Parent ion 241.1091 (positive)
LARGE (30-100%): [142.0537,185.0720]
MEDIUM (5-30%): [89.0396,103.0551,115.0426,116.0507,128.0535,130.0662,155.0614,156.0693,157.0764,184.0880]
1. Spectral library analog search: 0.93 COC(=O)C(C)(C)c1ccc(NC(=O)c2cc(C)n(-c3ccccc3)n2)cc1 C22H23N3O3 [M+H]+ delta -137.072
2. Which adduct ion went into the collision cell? [M+H]+
3. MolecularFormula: C13H12N4O
4. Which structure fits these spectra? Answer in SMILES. Cc1noc(-c2cc(C)n(-c3ccccc3)n2)n1
5. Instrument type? Bruker timsTOF Pro 2
6. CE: 40 eV
7. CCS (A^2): 154.3
